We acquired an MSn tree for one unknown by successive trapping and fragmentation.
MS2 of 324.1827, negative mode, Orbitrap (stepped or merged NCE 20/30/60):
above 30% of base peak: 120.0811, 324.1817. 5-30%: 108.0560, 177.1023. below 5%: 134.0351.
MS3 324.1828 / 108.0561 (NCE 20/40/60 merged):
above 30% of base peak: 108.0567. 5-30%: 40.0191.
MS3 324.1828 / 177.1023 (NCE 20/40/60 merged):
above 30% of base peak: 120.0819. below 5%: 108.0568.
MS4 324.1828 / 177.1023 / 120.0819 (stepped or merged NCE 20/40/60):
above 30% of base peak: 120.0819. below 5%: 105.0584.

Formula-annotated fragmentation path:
C18H22N5O-, minus C13H16N2O gives C5H6N3-
C18H22N5O-, minus C8H9N3 gives C10H13N2O-, minus C2H3NO gives C8H10N-
Q: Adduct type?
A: [M-H]-
Q: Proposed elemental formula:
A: C18H23N5O
Q: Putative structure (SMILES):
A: Cc1cc(C)cc(NC(=O)N(C)C2CN(c3ccc(C)nn3)C2)c1
Q: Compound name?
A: 1-(3,5-dimethylphenyl)-3-methyl-3-[1-(6-methylpyridazin-3-yl)azetidin-3-yl]urea
